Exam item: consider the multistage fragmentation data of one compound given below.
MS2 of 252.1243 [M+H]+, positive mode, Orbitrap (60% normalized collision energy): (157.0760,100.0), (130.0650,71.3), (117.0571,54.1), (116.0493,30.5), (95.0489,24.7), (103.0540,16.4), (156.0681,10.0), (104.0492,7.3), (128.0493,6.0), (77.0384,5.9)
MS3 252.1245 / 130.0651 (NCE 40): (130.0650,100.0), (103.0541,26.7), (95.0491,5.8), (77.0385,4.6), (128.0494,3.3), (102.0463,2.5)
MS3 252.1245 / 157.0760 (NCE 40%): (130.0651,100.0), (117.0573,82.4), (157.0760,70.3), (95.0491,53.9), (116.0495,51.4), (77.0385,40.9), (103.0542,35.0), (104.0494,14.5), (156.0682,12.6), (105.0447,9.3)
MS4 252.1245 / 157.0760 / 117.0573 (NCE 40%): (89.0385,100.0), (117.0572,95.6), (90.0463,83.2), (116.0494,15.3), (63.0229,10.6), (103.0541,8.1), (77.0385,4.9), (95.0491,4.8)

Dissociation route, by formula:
C14H14N5+, minus C4H5N3 gives C10H9N2+, minus C2H2N gives C8H7N+
From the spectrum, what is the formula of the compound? C14H13N5
Structure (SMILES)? c1ccc(-n2ccc(CNc3cnccn3)n2)cc1
Putative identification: N-[(1-phenyl-1H-pyrazol-3-yl)methyl]pyrazin-2-amine
